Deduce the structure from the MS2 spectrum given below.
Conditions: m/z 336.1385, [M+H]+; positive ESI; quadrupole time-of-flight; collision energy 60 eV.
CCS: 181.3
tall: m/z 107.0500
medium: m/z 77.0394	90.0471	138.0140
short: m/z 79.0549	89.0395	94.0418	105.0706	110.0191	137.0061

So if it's [M+H]+, the molecule itself is 336.1385 - 1.0073 = 335.1312 Da.
Of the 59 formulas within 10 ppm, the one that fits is C16H21N3O3S (+2.6 ppm, RDBE 8).
Fragment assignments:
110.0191 C6H6S+, loss of C10H16N3O3
90.0471 C7H6+, loss of C9H16N3O3S
89.0395 C7H5+, loss of C9H17N3O3S
77.0394 C6H5+, loss of C10H17N3O3S; phenyl
Fragment-to-structure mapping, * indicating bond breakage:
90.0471 *Cc1ccc(*)cc1
89.0395 *Cc1ccc(*)cc1
77.0394 *c1ccc(*)cc1
The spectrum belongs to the C16H21N3O3S compound Cc1noc(C2CCC(CNCc3ccc(S(C)=O)cc3)O2)n1.
